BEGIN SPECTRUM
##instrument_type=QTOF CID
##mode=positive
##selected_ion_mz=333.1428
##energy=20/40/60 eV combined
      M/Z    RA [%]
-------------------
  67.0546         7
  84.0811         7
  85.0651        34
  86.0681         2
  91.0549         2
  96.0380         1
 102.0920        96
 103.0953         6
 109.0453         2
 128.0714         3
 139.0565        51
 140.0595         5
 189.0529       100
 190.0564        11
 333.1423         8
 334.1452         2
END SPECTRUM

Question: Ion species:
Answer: [M+H]+
Question: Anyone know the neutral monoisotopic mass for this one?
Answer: 332.1348
Question: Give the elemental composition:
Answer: C15H19F3N2O3
Question: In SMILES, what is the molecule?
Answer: COc1ccc(C(NC(=O)NCC2CCCO2)C(F)(F)F)cc1
